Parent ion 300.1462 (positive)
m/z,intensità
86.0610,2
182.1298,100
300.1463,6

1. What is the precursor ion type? [M+H]+
2. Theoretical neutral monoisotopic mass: 299.1382
3. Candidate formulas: C15H17N5O2 (+2.3 ppm), C13H22N3O3P (-3.2 ppm), C15H25NOS2 (+3.9 ppm); 26 CHNOPSFCl formulas within 10 ppm
4. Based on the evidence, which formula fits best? C15H17N5O2
5. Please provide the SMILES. Cc1n[nH]c(C)c1C1COCCN1C(=O)c1ccc(C#N)[nH]1
6. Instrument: Bruker timsTOF Pro 2
7. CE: 20 eV
8. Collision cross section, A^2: 177.9
